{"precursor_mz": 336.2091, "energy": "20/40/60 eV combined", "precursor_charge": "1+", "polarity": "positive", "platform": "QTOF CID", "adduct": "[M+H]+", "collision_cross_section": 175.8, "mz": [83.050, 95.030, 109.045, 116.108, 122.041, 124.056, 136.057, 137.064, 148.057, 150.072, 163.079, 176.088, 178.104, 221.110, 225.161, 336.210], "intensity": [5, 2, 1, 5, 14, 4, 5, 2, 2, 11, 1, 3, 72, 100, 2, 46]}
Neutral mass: 335.2009
Looking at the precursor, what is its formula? C18H27FN3O2+
Deduce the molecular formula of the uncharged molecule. C18H26FN3O2
Connectivity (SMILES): CN(CC1CCOC1)C(=O)NC1CCCN(c2ccccc2F)C1
Molecule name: 1-[1-(2-fluorophenyl)piperidin-3-yl]-3-methyl-3-[(oxolan-3-yl)methyl]urea
